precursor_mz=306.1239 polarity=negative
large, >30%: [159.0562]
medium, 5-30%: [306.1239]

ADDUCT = [M-H]-
NEUTRAL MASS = 307.1321
CANDIDATE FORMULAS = C13H17F4N3O (+1.3 ppm), C18H17N3O2 (-2.9 ppm), C9H19FN7O2P (-3.3 ppm), C12H22ClF4NO (-4.7 ppm), C11H22N3O5P (+4.8 ppm); 15 CHNOPSFCl formulas within 5 ppm
FORMULA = C18H17N3O2
NAME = N-(3,4-dimethylphenyl)-7-methyl-4-oxo-1,4-dihydro-1,8-naphthyridine-3-carboxamide
SMILES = Cc1ccc2c(=O)c(C(=O)Nc3ccc(C)c(C)c3)c[nH]c2n1
INSTRUMENT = Orbitrap ID-X, MSn scans merged into one pseudo-MS2
COLLISION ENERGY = NCE 20/40/45/60 merged
